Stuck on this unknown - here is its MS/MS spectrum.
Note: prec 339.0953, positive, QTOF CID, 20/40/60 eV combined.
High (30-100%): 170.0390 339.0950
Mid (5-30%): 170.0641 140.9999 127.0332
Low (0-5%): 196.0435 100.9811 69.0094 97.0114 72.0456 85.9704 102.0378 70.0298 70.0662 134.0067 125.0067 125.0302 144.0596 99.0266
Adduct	[M+H]+
Formula	C14H18N4O2S2
Smiles	CCCc1nnc(NC(=O)N2CCOC(c3ccsc3)C2)s1
